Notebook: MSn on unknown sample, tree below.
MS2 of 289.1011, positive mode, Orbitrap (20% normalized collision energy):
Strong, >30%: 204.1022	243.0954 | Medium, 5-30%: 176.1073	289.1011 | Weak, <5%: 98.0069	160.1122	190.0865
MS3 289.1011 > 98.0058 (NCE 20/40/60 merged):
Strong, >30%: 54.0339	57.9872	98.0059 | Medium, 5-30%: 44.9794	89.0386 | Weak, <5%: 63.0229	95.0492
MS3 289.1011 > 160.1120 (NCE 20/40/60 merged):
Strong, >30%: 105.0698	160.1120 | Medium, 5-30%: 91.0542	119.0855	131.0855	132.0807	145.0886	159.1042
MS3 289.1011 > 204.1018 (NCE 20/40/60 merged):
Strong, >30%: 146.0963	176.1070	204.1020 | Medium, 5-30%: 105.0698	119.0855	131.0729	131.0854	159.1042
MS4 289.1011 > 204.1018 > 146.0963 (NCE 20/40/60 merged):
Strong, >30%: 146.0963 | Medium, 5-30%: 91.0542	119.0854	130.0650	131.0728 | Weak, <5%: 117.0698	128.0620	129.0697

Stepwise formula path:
C15H17N2O2S+ -(C11H13NO2)-> C4H4NS+
C15H17N2O2S+ -(C4H3NO2S)-> C11H14N+
C15H17N2O2S+ -(C3H3NS)-> C12H14NO2+ -(C2H2O2)-> C10H12N+
Question: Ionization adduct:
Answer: [M+H]+
Question: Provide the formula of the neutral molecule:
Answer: C15H16N2O2S
Question: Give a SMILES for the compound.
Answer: Cc1cccc2c1CCN(Cc1nccs1)C2C(=O)O
